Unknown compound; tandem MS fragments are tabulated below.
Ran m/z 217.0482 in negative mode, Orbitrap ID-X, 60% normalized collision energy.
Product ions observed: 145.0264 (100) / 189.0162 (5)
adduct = [M-H]-
formula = C10H9F3O2
smiles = O=C(O)CCc1cccc(C(F)(F)F)c1
